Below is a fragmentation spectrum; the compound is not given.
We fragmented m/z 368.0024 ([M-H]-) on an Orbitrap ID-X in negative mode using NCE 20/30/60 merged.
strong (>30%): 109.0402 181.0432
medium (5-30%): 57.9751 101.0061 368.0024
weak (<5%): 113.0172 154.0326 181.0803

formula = C15H13Cl2N3O2S
name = N-(4-{[(3,4-dichlorophenyl)carbamoyl]methyl}-1,3-thiazol-2-yl)cyclopropanecarboxamide
smiles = O=C(Cc1csc(NC(=O)C2CC2)n1)Nc1ccc(Cl)c(Cl)c1
